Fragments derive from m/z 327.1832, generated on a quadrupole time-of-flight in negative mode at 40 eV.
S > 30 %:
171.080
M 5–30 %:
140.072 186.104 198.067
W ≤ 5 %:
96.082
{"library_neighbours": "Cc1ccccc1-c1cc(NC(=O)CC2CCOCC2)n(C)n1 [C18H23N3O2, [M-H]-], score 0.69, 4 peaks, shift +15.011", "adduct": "[M-H]-", "candidate_formulas": "C11H24N10S (-0.4 ppm), C18H24N4O2 (+1.7 ppm), C13H30FN2O4P (-6.8 ppm), C12H29ClN4O4 (+8.4 ppm), C18H29FO2S (+9.9 ppm); 30 CHNOPSFCl formulas within 10 ppm", "formula": "C18H24N4O2", "precursor_ion": "C18H23N4O2-", "fragments": "198.067 C11H8N3O-, 186.104 C11H12N3-, 140.072 C7H10NO2-", "rdbe": "9", "groups": "amide; benzene ring; imidazole", "smiles": "Cn1c(C2CC2)nc2cc(NC(=O)CNC(=O)C(C)(C)C)ccc21"}
